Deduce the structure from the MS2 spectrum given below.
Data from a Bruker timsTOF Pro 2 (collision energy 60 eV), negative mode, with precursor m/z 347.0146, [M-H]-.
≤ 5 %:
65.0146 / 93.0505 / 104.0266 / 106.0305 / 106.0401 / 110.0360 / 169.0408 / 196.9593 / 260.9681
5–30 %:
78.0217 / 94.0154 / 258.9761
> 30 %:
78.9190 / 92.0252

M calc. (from [M-H]-): 347.0146 + 1.0073 = 348.0219 Da
The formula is C14H13BrN4O2 (-0.9 ppm, RDBE 10).
Taking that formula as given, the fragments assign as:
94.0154 C4H2N2O-, loss of C10H10BrN2O
92.0252 C4H2N3-, loss of C10H10BrNO2
78.9190 Br-, loss of C14H12N4O2; bromide
78.0217 C4H2N2-, loss of C10H10BrN2O2
Spectrum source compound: O=C1NCCN(C(=O)c2cn[nH]c2)C1c1cccc(Br)c1, C14H13BrN4O2.
